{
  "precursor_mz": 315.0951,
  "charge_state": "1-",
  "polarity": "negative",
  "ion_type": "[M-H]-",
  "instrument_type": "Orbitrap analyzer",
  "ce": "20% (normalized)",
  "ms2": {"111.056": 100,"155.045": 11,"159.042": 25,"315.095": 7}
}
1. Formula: C14H15F3N2O3
2. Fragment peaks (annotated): 159.042 C8H6F3-; 155.045 C6H7N2O3-; 111.056 C5H7N2O-
3. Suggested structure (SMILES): O=C(O)CC1C(=O)NCCN1Cc1ccccc1C(F)(F)F
4. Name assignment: {3-oxo-1-[2-(trifluoromethyl)benzyl]piperazin-2-yl}acetic acid
